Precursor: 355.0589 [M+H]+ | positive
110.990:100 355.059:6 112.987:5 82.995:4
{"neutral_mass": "354.0508", "candidate_formulas": "C15H15FN2O3S2 (+2.3 ppm), C14H10F3N4O2P (+6.4 ppm), C12H16F6OS2 (-8.6 ppm); 155 CHNOPSFCl formulas within 10 ppm", "formula": "C15H15FN2O3S2", "fragments": "112.987 C5H2FS+; 110.990 C5H3OS+; 82.995 C4H3S+", "name": "1-(4-fluorobenzenesulfonyl)-4-(thiophene-2-carbonyl)piperazine", "smiles": "O=C(c1cccs1)N1CCN(S(=O)(=O)c2ccc(F)cc2)CC1", "instrument": "Bruker timsTOF Pro 2", "collision_energy": "stepped 20/40/60 eV", "ccs": "175.5"}
